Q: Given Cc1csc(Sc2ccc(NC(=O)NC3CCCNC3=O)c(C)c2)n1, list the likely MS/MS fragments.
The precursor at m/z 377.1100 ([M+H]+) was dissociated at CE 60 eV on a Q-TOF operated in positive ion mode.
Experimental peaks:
+++ [30-100%]: 70.065 [C4H8N+] / 86.006 [C3H4NS+] / 107.073 [C7H9N+] | ++ [5-30%]: 97.077 [C5H9N2+] / 104.050 [C7H6N+] / 105.058 [C7H7N+] / 106.066 [C7H8N+] / 113.071 [C5H9N2O+] / 115.087 [C5H11N2O+] / 129.979 [C4H4NS2+] | + [0-5%]: 88.002 / 133.052
CCS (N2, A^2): 192.3
